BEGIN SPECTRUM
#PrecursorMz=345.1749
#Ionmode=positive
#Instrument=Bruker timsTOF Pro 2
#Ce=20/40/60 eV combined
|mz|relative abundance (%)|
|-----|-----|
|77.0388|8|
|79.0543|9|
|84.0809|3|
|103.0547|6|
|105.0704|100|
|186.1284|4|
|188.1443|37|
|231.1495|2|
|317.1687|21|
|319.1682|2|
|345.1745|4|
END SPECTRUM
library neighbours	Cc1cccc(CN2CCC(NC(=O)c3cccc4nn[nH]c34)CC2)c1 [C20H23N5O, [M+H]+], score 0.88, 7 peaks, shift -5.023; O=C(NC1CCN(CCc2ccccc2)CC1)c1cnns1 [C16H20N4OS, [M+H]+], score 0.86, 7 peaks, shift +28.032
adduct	[M+H]+
candidate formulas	C18H24N4OS (+1.6 ppm), C15H22F6N2 (-3.2 ppm), C11H21FN10S (+6.1 ppm), C9H23F2N8O2P (+7.7 ppm), C22H26ClF (-9.0 ppm); 50 CHNOPSFCl formulas within 10 ppm
formula	C18H24N4OS
fragments	188.1443 C13H18N+, 105.0704 C8H9+, 79.0543 C6H7+
diagnostic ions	84.0809 = tetrahydropyridinium (piperidine type), 77.0388 = phenyl
smiles	CCc1nnsc1C(=O)NC1CCN(Cc2cccc(C)c2)CC1
